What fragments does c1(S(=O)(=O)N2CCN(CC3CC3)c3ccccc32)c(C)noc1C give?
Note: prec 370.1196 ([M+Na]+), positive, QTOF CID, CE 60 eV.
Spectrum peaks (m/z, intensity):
m/z (Th):
92.0495 118.0637 132.0678 133.0768 145.0767 157.0803 159.0937 171.0912
Relative:
23 8 16 100 31 11 12 9
label:
[C6H6N+] [C6H9NNa+] [C8H8N2+] [C8H9N2+] - - - [C11H11N2+]
Ion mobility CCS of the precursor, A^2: 181.7
